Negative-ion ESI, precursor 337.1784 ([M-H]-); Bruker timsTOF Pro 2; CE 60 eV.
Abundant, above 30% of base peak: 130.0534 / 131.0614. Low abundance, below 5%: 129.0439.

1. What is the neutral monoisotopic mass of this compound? 338.1855
2. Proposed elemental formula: C18H22N6O
3. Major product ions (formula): 131.0614 C8H7N2-; 130.0534 C8H6N2-
4. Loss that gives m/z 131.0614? C10H14N4O
5. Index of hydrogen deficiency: 11
6. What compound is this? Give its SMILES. CN1CC(NC(=O)Cc2ccc3[nH]ncc3c2)C(c2cncn2C)C1
7. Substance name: 2-(1H-indazol-5-yl)-N-[(3S,4R)-1-methyl-4-(1-methyl-1H-imidazol-5-yl)pyrrolidin-3-yl]acetamide
